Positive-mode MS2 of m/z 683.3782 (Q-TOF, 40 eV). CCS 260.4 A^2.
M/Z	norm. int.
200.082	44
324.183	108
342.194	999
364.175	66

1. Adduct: [2M+H]+
2. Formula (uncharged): C18H23N5O2
3. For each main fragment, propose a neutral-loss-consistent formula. 342.194 C18H24N5O2+, 324.183 C18H22N5O+, 200.082 C11H10N3O+
4. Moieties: amide; lactam; benzene ring
5. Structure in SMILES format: CC1(C)NC(=O)CCC1NC(=O)CCc1nncn1-c1ccccc1
